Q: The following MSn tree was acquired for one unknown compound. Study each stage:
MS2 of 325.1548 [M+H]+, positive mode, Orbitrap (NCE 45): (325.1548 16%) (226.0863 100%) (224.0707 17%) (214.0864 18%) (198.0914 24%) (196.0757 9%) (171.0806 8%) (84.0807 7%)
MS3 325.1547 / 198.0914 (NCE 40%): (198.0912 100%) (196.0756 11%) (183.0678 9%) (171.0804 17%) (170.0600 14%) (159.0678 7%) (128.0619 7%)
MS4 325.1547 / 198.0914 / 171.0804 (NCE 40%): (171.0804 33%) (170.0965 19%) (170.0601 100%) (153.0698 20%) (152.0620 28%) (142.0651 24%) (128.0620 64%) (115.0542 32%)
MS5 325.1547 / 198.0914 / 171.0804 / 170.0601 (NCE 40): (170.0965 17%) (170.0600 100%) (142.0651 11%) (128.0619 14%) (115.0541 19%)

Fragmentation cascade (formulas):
C19H21N2O3+, minus C6H9NO2 gives C13H12NO+, minus CHN gives C12H11O+
1. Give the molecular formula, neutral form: C19H20N2O3
2. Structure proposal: O=C(c1cncc(-c2ccc3c(c2)CCO3)c1)N1CCCC1CO
